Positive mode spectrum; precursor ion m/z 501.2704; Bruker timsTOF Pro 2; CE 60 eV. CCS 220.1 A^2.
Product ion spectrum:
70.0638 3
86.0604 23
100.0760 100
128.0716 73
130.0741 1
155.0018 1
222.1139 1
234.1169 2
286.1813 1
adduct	[2M+H]+
neutral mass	250.1317
precursor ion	C26H37N4O6+
fragments	128.0716 C6H10NO2+; 100.0760 C5H10NO+; 86.0604 C4H8NO+; 70.0638 C4H8N+
formula	C13H18N2O3
rdbe	6
groups	amide, primary amine, benzene ring, morpholine
smiles	NCc1ccc(OCC(=O)N2CCOCC2)cc1
